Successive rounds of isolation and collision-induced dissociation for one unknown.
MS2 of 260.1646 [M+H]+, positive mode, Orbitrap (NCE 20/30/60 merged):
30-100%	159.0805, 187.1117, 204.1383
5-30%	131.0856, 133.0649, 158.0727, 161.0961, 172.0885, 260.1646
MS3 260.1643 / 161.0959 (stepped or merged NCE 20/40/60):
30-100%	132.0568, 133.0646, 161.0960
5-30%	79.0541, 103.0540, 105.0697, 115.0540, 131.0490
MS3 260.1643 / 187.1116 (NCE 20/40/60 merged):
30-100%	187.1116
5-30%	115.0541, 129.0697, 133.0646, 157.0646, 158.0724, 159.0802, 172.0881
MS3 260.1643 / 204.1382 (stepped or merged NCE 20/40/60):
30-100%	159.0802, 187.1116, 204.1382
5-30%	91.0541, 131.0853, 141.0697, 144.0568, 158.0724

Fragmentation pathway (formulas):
C16H22NO2+, minus C5H9NO gives C11H13O+
C16H22NO2+, minus C3H7NO gives C13H15O+
C16H22NO2+, minus C3H4O gives C13H18NO+
Formula	C16H21NO2
Smiles	CCC(=O)NCCC1CCc2ccc3c(c21)CCO3
Name	Ramelteon
